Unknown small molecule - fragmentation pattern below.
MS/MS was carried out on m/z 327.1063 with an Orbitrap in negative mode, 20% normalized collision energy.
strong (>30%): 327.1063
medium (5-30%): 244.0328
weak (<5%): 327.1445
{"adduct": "[M-H]-", "neutral_mass": "328.1147", "precursor_ion": "C14H14F3N4O2-", "formula": "C14H15F3N4O2", "rdbe": "8", "groups": "amide; pyrimidine; trifluoromethyl", "smiles": "Cc1nc(C(=O)Nc2cc(C(C)(C)C)no2)cc(C(F)(F)F)n1"}
